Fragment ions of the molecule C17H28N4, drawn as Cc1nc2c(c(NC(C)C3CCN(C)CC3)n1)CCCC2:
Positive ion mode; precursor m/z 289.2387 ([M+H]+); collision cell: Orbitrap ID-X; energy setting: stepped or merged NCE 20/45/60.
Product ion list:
**Intense, above 30% of base peak** 126.127, 289.239
**Moderate, 5-30%** 55.054, 58.065, 70.065, 164.118
**Faint, below 5%** 44.049, 136.087
